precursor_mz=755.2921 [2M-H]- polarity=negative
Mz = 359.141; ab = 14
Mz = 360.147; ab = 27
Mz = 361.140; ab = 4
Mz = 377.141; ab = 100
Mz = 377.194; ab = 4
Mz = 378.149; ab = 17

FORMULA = C21H19FN4O2
INSTRUMENT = Bruker timsTOF Pro 2
COLLISION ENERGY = 20 eV
CCS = 275.1
